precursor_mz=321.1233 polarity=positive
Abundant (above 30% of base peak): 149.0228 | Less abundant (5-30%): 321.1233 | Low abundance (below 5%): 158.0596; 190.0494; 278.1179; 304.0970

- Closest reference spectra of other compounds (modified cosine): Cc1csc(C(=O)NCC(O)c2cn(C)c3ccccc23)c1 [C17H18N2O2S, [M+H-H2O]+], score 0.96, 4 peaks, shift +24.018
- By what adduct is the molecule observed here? [M+H-H2O]+
- Which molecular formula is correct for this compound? C19H18N2O4
- Main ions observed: 304.0970 C19H14NO3+; 149.0228 C8H5O3+
- Losses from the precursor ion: H3N (ammonia) to 304.0970
- What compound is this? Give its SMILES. Cn1ccc2cc(C(O)CNC(=O)c3ccc4c(c3)OCO4)ccc21
- MS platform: Orbitrap ID-X
- CE: NCE 20
